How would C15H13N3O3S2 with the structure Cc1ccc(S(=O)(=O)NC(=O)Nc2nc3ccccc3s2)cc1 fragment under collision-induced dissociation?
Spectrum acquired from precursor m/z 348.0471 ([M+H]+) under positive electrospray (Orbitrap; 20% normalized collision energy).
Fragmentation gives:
| mz | Height | Annotation |
| :--- | :--- | :--- |
| 151.0323 | 54 | C7H7N2S+ |
| 155.0160 | 13 | C7H7O2S+ |
| 172.0426 | 8 | C7H10NO2S+ |
| 176.0278 | 15 | C8H6N3S+ |
| 177.0117 | 100 | C8H5N2OS+ |
| 305.0415 | 5 |  |
| 348.0465 | 35 | C15H14N3O3S2+ |
